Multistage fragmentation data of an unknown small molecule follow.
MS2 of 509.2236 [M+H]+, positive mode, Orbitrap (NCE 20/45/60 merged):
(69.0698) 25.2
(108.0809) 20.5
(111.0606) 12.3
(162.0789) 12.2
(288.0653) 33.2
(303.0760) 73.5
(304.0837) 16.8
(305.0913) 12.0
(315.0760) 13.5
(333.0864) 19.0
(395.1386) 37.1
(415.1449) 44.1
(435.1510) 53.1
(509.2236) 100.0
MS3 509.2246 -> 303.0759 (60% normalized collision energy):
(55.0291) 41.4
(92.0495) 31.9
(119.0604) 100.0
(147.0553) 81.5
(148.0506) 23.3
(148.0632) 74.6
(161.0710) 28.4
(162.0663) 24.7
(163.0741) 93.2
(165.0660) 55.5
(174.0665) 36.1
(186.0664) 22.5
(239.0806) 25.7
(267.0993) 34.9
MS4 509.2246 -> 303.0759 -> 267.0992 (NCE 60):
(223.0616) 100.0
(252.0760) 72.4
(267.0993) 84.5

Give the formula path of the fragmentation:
C24H32ClF2N6O2+ -(C11H20F2O)-> C13H12ClN6O+ -(ClH)-> C13H11N6O+
Formula: C24H31ClF2N6O2
Tentative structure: CC1CN(c2ncc(Cl)c(Nc3ccc4c(c3)n(CCC(C)(C)O)c(=O)n4C)n2)CC(C)C1(F)F
